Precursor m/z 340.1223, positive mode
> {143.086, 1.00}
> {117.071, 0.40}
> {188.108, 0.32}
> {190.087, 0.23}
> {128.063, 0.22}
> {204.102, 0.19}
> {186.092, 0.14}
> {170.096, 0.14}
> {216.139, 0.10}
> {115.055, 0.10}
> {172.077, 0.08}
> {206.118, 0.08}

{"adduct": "[M+H]+", "neutral_mass": "339.1140", "candidate_formulas": "C11H16F3N5O4 (-1.2 ppm), C16H21NO5S (+2.9 ppm), C14H18FN5O2S (-4.4 ppm), C12H21NO10 (-4.5 ppm), C17H14FN5O2 (+5.5 ppm); 63 CHNOPSFCl formulas within 10 ppm", "formula": "C16H21NO5S", "fragments": "190.087 C11H12NO2+, 188.108 C12H14NO+, 143.086 C11H11+, 128.063 C10H8+, 117.071 C9H9+", "rdbe": "7", "name": "2-[1-(2-methanesulfonylpropanoyl)piperidin-4-yl]benzoic acid", "smiles": "CC(C(=O)N1CCC(c2ccccc2C(=O)O)CC1)S(C)(=O)=O", "instrument": "Bruker timsTOF Pro 2", "collision_energy": "40 eV", "ccs": "177.5"}
